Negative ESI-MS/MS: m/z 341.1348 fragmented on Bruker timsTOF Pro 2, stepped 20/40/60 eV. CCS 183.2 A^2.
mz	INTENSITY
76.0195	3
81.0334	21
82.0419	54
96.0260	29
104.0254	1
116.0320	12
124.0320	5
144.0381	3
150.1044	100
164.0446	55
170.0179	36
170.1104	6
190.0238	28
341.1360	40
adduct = [M-H]-
precursor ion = C14H16F3N6O-
fragments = 190.0238 C6H3F3N3O-; 170.0179 C6H2F2N3O-; 164.0446 C5H5F3N3-; 124.0320 C5H3FN3-; 116.0320 C5H4F2N-; 76.0195 C5H2N-
formula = C14H17F3N6O
groups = urea; pyrazole; trifluoromethyl
smiles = CC(C1CC1)n1nccc1NC(=O)Nc1ccn(CC(F)(F)F)n1
